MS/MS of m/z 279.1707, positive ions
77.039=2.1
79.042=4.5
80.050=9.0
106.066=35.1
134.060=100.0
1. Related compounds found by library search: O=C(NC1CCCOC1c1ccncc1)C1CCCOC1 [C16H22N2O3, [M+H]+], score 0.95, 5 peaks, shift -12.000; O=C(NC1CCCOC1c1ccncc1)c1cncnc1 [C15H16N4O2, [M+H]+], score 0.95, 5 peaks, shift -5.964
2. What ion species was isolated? [M+H]+
3. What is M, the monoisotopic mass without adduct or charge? 278.1630
4. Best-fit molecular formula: C15H22N2O3
5. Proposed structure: CC(C)C(O)C(=O)NC1CCCOC1c1ccncc1
6. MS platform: Bruker timsTOF Pro 2
7. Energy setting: 60 eV
8. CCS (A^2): 167.8
